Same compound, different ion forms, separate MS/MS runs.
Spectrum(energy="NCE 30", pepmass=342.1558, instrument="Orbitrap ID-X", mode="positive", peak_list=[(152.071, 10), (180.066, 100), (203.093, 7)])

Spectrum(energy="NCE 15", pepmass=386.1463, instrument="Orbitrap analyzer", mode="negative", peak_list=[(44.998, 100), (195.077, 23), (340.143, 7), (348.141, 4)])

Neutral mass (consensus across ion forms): 341.1485 from 342.1558 as [M+H]+; 341.1481 from 386.1463 as [M+HCOO]-
Question: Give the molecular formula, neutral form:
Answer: C17H19N5O3
Question: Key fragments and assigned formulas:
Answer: from the [M+H]+ precursor, 203.093 C10H11N4O+, 180.066 C9H10NO3+, 152.071 C8H10NO2+
Question: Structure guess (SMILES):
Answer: COc1cn(CC(=O)NCCc2nnc3ccccn23)c(C)cc1=O
